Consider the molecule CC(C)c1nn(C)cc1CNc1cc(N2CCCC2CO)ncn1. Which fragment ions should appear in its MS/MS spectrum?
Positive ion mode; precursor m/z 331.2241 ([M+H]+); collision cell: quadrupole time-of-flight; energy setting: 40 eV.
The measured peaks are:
{"peaks": {"95.061": 34, "97.077": 87, "109.077": 112, "125.108": 28, "137.108": 999, "176.106": 24, "177.114": 53, "195.125": 263, "207.125": 240, "331.225": 37}}
CCS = 187.4
